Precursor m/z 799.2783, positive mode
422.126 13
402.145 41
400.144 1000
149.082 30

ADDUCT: [2M+H]+
FORMULA: C19H21N5O3S
SMILES: CCS(=O)(=O)N1Cc2ccccc2CC1C(=O)NCc1nnc2ccccn12
INSTRUMENT: Bruker timsTOF Pro 2
COLLISION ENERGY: 40 eV
CCS: 264.5
